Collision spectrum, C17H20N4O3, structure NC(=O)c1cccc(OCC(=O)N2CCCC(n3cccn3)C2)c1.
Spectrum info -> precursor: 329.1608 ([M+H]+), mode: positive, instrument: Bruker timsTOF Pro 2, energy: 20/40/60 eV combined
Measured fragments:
strong | 329.162 312.135 244.098
medium | 261.124 216.103 192.113 188.108 186.092 161.025 122.061 105.034 96.082 84.082 82.067 79.055 77.040
weak | 173.072 150.056 94.066 81.045
Ion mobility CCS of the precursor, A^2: 168.9
